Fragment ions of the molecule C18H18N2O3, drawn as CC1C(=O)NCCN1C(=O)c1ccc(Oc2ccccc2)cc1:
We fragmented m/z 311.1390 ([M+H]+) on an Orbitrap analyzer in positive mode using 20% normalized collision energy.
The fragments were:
[135.0440, 2.7%] [197.0598, 49.2%] [240.1020, 100.0%] [265.1337, 2.2%] [283.1444, 52.2%] [311.1391, 29.1%]
